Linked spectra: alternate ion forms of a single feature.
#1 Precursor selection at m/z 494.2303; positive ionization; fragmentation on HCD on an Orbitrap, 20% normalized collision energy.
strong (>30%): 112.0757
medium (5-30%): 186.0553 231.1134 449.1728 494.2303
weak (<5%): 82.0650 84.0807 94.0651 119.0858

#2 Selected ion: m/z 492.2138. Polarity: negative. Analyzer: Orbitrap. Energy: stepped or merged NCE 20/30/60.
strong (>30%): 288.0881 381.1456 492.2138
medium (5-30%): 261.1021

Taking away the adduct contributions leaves 493.2230 from 494.2303 as [M+H]+; 493.2211 from 492.2138 as [M-H]-.
Q: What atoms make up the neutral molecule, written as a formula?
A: C28H27N7O2
Q: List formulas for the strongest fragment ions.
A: from the [M+H]+ precursor, 449.1728 C26H21N6O2+; 231.1134 C13H15N2O2+; 186.0553 C11H8NO2+; 112.0757 C6H10NO+
Q: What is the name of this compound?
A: JNK-IN-7
Q: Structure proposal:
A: CN(C)CC=CC(=O)Nc1cccc(C(=O)Nc2ccc(Nc3nccc(-c4cccnc4)n3)cc2)c1
